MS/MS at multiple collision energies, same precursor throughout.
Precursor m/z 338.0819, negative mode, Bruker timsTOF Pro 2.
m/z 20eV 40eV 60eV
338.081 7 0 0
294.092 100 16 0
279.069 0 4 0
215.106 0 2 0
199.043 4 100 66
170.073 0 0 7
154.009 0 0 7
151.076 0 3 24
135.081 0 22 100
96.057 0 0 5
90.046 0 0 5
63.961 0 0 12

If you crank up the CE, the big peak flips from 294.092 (C13H16N3O3S-) to 135.081 (C9H11O-).
1. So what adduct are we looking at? [M-H]-
2. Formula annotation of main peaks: 294.092 C13H16N3O3S-, 199.043 C9H11O3S-, 135.081 C9H11O-, 63.961 O2S-
3. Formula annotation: C14H17N3O5S
4. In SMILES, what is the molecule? c1(S(=O)(=O)Nc2cnn(C)c2C(=O)O)ccc(CCOC)cc1
